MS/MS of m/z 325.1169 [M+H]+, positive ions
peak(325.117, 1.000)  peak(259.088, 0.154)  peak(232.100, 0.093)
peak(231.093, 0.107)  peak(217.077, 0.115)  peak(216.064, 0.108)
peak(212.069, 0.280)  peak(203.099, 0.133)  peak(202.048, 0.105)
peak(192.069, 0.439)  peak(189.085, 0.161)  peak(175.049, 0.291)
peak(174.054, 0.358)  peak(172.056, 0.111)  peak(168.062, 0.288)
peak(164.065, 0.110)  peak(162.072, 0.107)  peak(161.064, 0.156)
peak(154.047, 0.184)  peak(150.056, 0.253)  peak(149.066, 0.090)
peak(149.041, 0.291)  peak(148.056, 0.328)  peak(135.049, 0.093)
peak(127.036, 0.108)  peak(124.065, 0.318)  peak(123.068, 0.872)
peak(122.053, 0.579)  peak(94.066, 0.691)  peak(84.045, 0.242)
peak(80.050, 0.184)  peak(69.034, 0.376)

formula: C16H15F3N2O2
fragments: 192.069 C10H9FN2O+, 175.049 C9H7N2O2+, 123.068 C7H9NO+
smiles: Cc1nc(C2CC2)oc1C(=O)N(CC(F)F)c1ccc(F)cc1
name: 2-cyclopropyl-N-(2,2-difluoroethyl)-N-(4-fluorophenyl)-4-methyl-1,3-oxazole-5-carboxamide
instrument: Bruker timsTOF Pro 2
collision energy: 40 eV
ccs: 170.2
